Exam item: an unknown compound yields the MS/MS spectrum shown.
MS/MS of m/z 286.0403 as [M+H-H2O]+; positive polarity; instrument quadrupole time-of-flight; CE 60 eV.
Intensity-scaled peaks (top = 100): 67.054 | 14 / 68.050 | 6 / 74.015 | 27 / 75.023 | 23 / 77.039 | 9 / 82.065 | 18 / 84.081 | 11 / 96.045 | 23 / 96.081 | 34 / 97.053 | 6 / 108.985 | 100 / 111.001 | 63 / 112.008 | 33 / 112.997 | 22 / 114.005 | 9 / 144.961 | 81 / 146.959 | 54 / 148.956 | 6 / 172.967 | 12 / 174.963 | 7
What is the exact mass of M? 303.0429
Suggest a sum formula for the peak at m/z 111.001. C6H4Cl+
Which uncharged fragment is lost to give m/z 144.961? C7H11NO2
Diagnostic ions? 77.039 = phenyl
Assigned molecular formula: C13H15Cl2NO3
Which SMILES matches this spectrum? O=C(COc1ccc(Cl)cc1Cl)NCC1(CO)CC1
